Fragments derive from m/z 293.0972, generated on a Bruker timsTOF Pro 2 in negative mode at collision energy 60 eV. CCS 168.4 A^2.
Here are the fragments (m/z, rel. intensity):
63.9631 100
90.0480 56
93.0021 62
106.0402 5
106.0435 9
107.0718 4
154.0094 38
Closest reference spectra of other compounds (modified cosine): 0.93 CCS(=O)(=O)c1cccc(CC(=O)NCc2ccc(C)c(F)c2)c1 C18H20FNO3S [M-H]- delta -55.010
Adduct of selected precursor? [M-H]-
What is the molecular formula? C14H18N2O3S
Anyone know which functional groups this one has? amide; sulfone; nitrile; benzene ring
Compound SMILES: CCS(=O)(=O)c1cccc(CC(=O)NC(C)CC#N)c1
Any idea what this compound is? N-(1-cyanopropan-2-yl)-2-[3-(ethanesulfonyl)phenyl]acetamide
